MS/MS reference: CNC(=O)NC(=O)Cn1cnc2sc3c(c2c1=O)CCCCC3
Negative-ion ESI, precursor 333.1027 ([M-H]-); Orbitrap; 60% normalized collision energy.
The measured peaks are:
#1 {41.9980, 100%}
#2 {83.0247, 22%}
#3 {176.0542, 2%}
#4 {192.0488, 13%}
#5 {219.0599, 56%}
#6 {233.0756, 11%}
